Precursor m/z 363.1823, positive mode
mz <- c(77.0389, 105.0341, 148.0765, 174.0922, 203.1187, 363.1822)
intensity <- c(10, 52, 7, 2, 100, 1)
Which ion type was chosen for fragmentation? [M+H]+
Mass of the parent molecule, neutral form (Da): 362.1743
Deduce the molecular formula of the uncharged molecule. C21H22N4O2
Elemental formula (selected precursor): C21H23N4O2+
Major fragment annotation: 203.1187 C12H15N2O+; 148.0765 C9H10NO+; 105.0341 C7H5O+; 77.0389 C6H5+
Hallmark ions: 105.0341 = benzoyl, 77.0389 = phenyl
How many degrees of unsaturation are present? 13
What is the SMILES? O=C(c1ccccc1)N1CCN(CCc2nc3ccccc3c(=O)[nH]2)CC1
Instrument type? Bruker timsTOF Pro 2
Energy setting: stepped 20/40/60 eV
CCS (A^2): 192.6
